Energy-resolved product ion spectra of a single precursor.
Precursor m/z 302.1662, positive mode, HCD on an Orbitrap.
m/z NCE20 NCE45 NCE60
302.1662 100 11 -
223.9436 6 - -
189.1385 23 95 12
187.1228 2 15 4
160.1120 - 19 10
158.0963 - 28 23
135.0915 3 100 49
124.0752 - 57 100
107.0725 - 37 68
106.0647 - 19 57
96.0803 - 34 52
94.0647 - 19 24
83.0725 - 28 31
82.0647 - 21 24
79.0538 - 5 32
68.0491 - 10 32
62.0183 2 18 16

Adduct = [M+H]+
Fragments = 189.1385 C12H17N2+; 187.1228 C12H15N2+; 160.1120 C11H14N+; 158.0963 C11H12N+; 135.0915 C8H11N2+; 107.0725 C7H9N+; 106.0647 C7H8N+; 96.0803 C6H10N+
Formula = C17H20FN3O
Smiles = Cc1cccc(CN2CCC(COc3ccc(F)cn3)C2)n1
